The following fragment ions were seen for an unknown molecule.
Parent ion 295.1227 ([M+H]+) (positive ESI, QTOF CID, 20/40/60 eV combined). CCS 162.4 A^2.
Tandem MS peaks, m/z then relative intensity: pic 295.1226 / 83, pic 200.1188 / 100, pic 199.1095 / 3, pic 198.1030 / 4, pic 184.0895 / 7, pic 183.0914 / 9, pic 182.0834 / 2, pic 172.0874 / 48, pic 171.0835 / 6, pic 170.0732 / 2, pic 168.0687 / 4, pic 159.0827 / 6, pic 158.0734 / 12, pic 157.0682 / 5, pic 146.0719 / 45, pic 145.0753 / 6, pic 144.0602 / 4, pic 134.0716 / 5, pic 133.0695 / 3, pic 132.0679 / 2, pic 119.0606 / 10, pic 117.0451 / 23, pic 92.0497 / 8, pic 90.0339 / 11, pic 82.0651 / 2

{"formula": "C13H18N4O2S", "name": "N-[1-(3-cyano-6-methylpyridin-2-yl)piperidin-3-yl]methanesulfonamide", "smiles": "Cc1ccc(C#N)c(N2CCCC(NS(C)(=O)=O)C2)n1"}
